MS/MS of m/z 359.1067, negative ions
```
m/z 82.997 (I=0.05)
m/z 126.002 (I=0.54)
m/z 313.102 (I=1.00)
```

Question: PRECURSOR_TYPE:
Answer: [M+HCOO]-
Question: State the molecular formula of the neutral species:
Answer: C17H18N2O2S
Question: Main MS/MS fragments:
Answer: 313.102 C17H17N2O2S-; 126.002 C5H4NOS-; 82.997 C4H3S-
Question: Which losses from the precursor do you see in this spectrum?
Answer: CH2O2 (formic acid from the adduct) to 313.102
Question: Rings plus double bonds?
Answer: 10
Question: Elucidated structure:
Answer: c1(C(=O)NC2(c3ccccc3)CCCC2)cc(C(N)=O)cs1
Question: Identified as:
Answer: N2-(1-phenylcyclopentyl)thiophene-2,4-dicarboxamide
Question: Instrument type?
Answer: Bruker timsTOF Pro 2
Question: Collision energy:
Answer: stepped 20/40/60 eV
Question: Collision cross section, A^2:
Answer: 184.4
